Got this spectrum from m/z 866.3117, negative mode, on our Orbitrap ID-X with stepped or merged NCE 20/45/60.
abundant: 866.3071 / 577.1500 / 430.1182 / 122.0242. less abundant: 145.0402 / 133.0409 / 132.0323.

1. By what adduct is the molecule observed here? [M-H]-
2. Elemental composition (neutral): C45H50ClN7O7S
3. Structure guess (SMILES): CC1(C)CCC(CN2CCN(c3ccc(C(=O)NS(=O)(=O)c4ccc(NCC5CCOCC5)c([N+](=O)[O-])c4)c(Oc4cnc5[nH]ccc5c4)c3)CC2)=C(c2ccc(Cl)cc2)C1
4. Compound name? Venetoclax
